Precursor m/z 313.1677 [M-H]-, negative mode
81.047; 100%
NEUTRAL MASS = 314.1743
CANDIDATE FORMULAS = C17H22N4O2 (+2.2 ppm), C16H26O6 (+6.5 ppm), C14H28F2O3S (+7.2 ppm), C11H27ClN4O4 (+9.2 ppm), C12H20F2N8 (-9.3 ppm); 27 CHNOPSFCl formulas within 10 ppm
FORMULA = C17H22N4O2
FRAGMENTS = 81.047 C4H5N2-
SMILES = Cc1cc(C(=O)Nc2cccc(CN)c2)n(C2CCOCC2)n1
INSTRUMENT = Bruker timsTOF Pro 2
COLLISION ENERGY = 60 eV
CCS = 184.4
